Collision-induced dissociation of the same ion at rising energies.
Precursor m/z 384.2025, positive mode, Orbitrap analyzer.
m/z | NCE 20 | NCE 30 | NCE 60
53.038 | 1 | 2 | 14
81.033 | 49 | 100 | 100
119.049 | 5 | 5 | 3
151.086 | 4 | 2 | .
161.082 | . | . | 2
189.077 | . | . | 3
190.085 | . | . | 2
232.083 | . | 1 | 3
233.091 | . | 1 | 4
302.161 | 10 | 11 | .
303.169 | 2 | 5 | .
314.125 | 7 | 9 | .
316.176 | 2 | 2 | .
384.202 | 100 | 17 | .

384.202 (C20H26N5O3+) rules the low-energy spectrum, and 81.033 (C5H5O+) rules the high-energy one.
adduct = [M+H]+
formula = C20H25N5O3
smiles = Cc1c(C)n2c3c(=O)n(CCC(C)C)c(=O)n(C)c3nc2n1Cc1ccco1
